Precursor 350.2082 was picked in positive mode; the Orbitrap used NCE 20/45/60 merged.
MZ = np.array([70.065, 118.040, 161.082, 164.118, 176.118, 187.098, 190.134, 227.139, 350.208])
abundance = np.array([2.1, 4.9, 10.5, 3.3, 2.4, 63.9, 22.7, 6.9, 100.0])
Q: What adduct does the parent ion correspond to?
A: [M+H]+
Q: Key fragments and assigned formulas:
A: 190.134 C11H16N3+; 187.098 C10H11N4+; 164.118 C9H14N3+; 161.082 C8H9N4+; 118.040 C6H4N3+
Q: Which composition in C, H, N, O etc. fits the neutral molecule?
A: C19H23N7
Q: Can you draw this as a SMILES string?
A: Cc1nc(C2CC2)nc(N2CCN(c3ncnc4[nH]ccc34)CC2)c1C
